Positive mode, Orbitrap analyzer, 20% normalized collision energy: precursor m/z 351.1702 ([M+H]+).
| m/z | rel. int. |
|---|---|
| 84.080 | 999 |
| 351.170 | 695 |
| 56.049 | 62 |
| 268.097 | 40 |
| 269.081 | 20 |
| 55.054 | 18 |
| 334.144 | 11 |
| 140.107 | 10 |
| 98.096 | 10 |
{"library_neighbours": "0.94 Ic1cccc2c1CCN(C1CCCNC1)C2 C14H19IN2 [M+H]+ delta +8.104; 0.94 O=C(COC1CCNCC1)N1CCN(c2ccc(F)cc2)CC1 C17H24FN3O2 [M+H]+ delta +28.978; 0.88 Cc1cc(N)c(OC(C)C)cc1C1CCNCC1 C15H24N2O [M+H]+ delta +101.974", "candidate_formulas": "C19H24F2N2S (+0.3 ppm), C21H22N2O3 (-0.3 ppm), C12H24FN6O3P (-0.7 ppm), C17H26F3O2P (+1.9 ppm); 28 CHNOPSFCl formulas within 5 ppm", "formula": "C21H22N2O3", "precursor_ion": "C21H23N2O3+", "fragments": "268.097 C16H14NO3+; 84.080 C5H10N+; 56.049 C3H6N+", "name": "7-(2-methoxyphenyl)-N-(piperidin-4-yl)-1-benzofuran-2-carboxamide", "smiles": "COc1ccccc1-c1cccc2cc(C(=O)NC3CCNCC3)oc12"}
